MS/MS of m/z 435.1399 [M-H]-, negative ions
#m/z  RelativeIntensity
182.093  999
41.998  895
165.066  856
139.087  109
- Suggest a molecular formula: C19H19F3N6O3
- Fragment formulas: 182.093 C8H12N3O2-; 165.066 C8H9N2O2-; 41.998 CNO-
- Which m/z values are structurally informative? 41.998 = cyanate
- Structure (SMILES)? C1CCC2(NC(=O)NC2=O)C1CNC(=O)Nc1ccn(-c2cccc(C(F)(F)F)c2)n1
- MS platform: Orbitrap ID-X
- CE: NCE 60
